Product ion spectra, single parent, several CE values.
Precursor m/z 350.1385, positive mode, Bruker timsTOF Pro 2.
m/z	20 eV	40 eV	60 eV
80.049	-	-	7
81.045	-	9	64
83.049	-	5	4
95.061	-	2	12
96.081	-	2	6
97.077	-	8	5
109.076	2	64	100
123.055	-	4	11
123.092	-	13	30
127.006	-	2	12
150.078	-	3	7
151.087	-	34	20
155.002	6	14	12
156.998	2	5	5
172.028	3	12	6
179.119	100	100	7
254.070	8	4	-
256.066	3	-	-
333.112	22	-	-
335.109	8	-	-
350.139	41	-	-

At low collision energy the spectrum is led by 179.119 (C10H15N2O+); at high energy, 109.076 (C6H9N2+) takes over.
{"adduct": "[M+H]+", "fragments": "333.112 C16H18ClN4O2+; 179.119 C10H15N2O+; 172.028 C6H7ClN3O+; 155.002 C6H4ClN2O+; 151.087 C8H11N2O+; 127.006 C5H4ClN2+; 123.092 C7H11N2+; 123.055 C6H7N2O+", "formula": "C16H20ClN5O2", "smiles": "CCn1cc(C2OCCCC2Nc2ncc(C(N)=O)cc2Cl)cn1"}
